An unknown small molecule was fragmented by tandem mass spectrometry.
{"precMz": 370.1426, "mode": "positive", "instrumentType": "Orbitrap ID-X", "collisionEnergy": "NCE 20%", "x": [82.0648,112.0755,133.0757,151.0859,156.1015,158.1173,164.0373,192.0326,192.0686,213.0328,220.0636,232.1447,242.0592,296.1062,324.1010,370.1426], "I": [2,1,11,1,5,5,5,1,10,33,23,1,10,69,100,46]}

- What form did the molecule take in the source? [M+H]+
- Top-ranked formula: C16H23N3O5S
- Record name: ETHYL 1-({1-OXO-1H,2H,3H,4H,5H-PYRROLO[1,2-A][1,4]DIAZEPIN-8-YL}SULFONYL)PIPERIDINE-4-CARBOXYLATE
- Best-matching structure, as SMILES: CCOC(=O)C1CCN(S(=O)(=O)c2cc3n(c2)CCCNC3=O)CC1
